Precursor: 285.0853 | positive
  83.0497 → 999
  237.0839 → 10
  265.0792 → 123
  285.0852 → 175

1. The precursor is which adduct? [M+H]+
2. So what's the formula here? C13H11F3N2O2
3. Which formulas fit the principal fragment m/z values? 265.0792 C13H11F2N2O2+
4. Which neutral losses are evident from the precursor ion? FH (hydrogen fluoride) to 265.0792
5. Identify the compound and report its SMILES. CC1CC1c1nc(-c2ccccc2OC(F)(F)F)no1
6. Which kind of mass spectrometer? Bruker timsTOF Pro 2
7. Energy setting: 20 eV
8. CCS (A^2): 155.4
